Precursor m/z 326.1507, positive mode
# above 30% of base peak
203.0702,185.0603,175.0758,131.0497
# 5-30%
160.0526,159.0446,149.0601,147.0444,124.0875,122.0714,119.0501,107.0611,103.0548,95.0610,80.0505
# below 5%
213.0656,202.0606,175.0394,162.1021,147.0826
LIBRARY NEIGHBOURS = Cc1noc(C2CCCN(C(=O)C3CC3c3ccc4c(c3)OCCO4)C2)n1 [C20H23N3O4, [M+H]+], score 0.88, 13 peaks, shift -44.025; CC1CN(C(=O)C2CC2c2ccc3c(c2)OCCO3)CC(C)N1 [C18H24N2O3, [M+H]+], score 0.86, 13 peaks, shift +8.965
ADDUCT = [M+H]+
FORMULA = C18H19N3O3
PRECURSOR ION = C18H20N3O3+
SMILES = O=C(C1CC1c1ccc2c(c1)OCCO2)N1CCc2[nH]ncc2C1
INSTRUMENT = Bruker timsTOF Pro 2
COLLISION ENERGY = 40 eV
CCS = 180.0
